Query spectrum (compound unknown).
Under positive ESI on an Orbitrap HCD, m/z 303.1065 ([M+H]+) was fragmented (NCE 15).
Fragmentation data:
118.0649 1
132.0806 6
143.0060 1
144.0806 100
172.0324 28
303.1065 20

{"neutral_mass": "302.0986", "precursor_ion": "C17H17ClFN2+", "fragments": "172.0324 C8H8ClFN+; 144.0806 C10H10N+; 132.0806 C9H10N+", "formula": "C17H16ClFN2", "rdbe": "10", "groups": "secondary amine, benzene ring, indole, aryl fluoride, aryl chloride", "smiles": "N(CCc1c[nH]c2ccccc12)Cc1c(F)cccc1Cl"}
